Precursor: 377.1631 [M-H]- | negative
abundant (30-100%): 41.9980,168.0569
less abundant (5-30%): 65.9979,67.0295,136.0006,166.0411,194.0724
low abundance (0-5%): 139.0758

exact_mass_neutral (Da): 378.1703. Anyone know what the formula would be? C18H23FN4O4. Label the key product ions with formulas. 139.0758 C8H11O2-; 41.9980 CNO-. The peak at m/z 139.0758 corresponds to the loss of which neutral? C10H11FN4O2. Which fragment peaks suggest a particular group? 41.9980 = cyanate. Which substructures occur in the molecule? amide; piperazine; furan; pyrimidine; aryl fluoride. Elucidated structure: C(=O)(c1ccc(COC(C)C)o1)N1CCN(c2nc(C)c(F)c(=O)[nH]2)CC1. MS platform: Orbitrap ID-X. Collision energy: NCE 60%.
